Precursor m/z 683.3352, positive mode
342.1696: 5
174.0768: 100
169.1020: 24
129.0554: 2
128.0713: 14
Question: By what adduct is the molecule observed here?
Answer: [2M+H]+
Question: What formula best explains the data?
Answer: C20H23NO4
Question: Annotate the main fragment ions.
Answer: 342.1696 C20H24NO4+; 174.0768 C7H12NO4+; 169.1020 C13H13+; 128.0713 C6H10NO2+
Question: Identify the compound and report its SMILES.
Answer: CC1CC(C(=O)NC(C)(C)c2ccc3ccccc3c2)OC1C(=O)O
Question: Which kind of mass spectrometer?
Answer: Bruker timsTOF Pro 2
Question: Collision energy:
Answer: 40 eV
Question: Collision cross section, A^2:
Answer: 252.5
